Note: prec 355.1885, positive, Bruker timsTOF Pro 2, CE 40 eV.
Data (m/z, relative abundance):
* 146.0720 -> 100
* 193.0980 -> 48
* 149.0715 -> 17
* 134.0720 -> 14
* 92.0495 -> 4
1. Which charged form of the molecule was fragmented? [M+H]+
2. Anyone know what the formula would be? C18H22N6O2
3. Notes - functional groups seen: amide; pyridine; pyrazole
4. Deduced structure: Cc1ccc2nnc(CNC(=O)c3nn(C)c4c3CC(C)OC4C)n2c1
